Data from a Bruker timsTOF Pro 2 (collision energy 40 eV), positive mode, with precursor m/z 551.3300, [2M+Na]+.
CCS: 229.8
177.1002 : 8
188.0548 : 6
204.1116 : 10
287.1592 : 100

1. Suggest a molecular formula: C12H20N6O
2. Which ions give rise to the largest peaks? 287.1592 C12H20N6NaO+, 188.0548 C6H7N5NaO+, 177.1002 C8H14N2NaO+
3. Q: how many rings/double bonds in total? 6
4. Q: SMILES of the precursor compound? CCC1CCCN1C(=O)NCc1nnnn1C1CC1
